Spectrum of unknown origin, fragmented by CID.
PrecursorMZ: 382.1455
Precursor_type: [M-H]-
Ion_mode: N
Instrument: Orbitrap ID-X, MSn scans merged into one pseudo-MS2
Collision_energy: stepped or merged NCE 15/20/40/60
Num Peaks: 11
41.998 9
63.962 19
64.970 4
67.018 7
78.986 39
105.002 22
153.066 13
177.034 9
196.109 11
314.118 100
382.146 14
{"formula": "C17H25N3O5S", "smiles": "O=C(NCCN1CCS(=O)(=O)CC1)C1CCCCN1C(=O)c1ccco1"}
